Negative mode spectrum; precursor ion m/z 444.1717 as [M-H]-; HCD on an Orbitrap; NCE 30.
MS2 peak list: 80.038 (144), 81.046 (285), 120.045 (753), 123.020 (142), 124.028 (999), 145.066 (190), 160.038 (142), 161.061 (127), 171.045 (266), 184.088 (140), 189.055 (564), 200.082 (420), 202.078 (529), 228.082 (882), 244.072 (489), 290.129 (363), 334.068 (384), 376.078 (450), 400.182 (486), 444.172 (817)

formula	C26H24FN3O3
fragments	400.182 C25H23FN3O-, 244.072 C12H10N3O3-, 202.078 C11H9FN3-, 200.082 C11H10N3O-, 124.028 C5H4N2O2-
neutral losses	CO2 (carbon dioxide) to 400.182
groups	carboxylic acid, tertiary amine, benzene ring, imidazole, aryl fluoride
smiles	O=C(O)c1cnc(CN(Cc2ccc(F)cc2)Cc2ccc(OCc3ccccc3)cc2)[nH]1
